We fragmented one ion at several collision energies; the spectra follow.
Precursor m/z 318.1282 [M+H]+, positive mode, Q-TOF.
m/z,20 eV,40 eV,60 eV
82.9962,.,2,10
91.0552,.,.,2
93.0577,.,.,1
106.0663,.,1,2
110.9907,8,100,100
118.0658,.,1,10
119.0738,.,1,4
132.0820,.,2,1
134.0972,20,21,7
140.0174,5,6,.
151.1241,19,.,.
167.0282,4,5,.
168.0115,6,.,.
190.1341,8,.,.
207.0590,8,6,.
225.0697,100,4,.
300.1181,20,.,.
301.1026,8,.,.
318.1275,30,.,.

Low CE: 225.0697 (C10H13N2O2S+) most intense. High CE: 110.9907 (C5H3OS+) most intense.
Q: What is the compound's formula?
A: C16H19N3O2S
Q: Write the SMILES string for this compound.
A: CC(CNc1ccccc1)NC(=O)CNC(=O)c1ccsc1
Q: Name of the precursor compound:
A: N-[1-(phenylamino)propan-2-yl]-2-[(thiophen-3-yl)formamido]acetamide
